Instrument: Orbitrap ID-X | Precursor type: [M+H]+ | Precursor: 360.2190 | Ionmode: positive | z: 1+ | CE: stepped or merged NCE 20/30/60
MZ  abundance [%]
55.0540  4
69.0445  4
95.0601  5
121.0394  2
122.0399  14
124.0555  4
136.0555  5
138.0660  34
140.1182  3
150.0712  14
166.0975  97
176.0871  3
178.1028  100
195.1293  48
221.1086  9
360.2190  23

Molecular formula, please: C19H26FN5O
Suggested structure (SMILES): CCn1nc(C)c(NC(=O)NC2CCCN(c3ccccc3F)C2)c1C
